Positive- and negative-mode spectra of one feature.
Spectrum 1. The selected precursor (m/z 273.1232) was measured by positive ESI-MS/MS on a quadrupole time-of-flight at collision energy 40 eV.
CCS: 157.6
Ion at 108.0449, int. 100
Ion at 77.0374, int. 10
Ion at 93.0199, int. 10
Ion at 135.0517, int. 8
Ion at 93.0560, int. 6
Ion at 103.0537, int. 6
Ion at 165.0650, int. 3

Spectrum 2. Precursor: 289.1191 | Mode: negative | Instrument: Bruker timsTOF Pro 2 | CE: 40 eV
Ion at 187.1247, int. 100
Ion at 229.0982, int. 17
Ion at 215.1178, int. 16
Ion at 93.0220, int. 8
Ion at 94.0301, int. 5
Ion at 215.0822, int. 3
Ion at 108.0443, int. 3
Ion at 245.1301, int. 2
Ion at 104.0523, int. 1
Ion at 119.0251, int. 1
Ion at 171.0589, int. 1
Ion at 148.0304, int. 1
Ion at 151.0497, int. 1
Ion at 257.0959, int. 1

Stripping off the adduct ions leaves 290.1265 from 273.1232 as [M+H-H2O]+, 290.1264 from 289.1191 as [M-H]-.
Q: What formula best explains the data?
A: C15H18N2O4
Q: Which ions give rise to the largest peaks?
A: from the [M-H]- precursor, 229.0982 C13H13N2O2-, 215.1178 C13H15N2O-, 187.1247 C12H15N2-, 94.0301 C5H4NO-, 93.0220 C5H3NO-
Q: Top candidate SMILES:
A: COc1ccnc(C(=O)N2CCC3(CC2)CC3C(=O)O)c1
